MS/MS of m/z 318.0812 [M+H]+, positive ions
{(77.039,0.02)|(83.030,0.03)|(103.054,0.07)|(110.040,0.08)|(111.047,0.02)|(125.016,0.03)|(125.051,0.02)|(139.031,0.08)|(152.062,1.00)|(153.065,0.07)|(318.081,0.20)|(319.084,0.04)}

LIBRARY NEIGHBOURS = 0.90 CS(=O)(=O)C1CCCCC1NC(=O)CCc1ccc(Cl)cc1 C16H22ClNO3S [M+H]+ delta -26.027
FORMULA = C16H13ClFN3O
FRAGMENTS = 152.062 C7H7FN3+; 139.031 C8H8Cl+; 103.054 C8H7+
DIAGNOSTIC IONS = 125.016 = chlorobenzyl, 77.039 = phenyl
RDBE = 11
SMILES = O=C(CCc1ccccc1Cl)Nc1nc2ccc(F)cc2[nH]1
INSTRUMENT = Bruker timsTOF Pro 2
COLLISION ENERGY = 20/40/60 eV combined
CCS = 168.3
